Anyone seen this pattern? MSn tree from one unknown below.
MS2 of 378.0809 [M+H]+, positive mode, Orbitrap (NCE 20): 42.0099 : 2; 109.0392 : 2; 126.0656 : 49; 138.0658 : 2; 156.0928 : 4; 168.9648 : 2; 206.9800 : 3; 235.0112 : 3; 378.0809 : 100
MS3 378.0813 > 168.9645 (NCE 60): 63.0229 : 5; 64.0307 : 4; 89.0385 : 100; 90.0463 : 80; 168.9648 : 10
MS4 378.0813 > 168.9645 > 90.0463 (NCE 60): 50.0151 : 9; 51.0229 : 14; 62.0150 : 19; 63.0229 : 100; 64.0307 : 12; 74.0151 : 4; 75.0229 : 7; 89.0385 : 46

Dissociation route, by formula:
C17H21BrN3O2+ -(C10H15N3O2)-> C7H6Br+
- Composition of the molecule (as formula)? C17H20BrN3O2
- Elucidated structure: Brc1cccc(C2(CNc3nnc(C4CC4)o3)CCOCC2)c1
